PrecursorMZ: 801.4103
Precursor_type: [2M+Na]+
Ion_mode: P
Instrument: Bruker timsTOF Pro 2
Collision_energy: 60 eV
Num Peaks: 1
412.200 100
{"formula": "C24H27N3O2", "fragments": "412.200 C24H27N3NaO2+"}
